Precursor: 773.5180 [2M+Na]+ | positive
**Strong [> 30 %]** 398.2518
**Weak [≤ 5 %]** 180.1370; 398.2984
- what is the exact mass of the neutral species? 375.2634
- Elemental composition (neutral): C20H33N5O2
- How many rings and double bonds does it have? 7
- Structure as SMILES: Cc1cc(CNC(=O)N2CCCC(CO)(C(C)C)C2)nc(N2CCCC2)n1
- Instrument: Bruker timsTOF Pro 2
- Collision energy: 60 eV
- CCS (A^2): 267.3
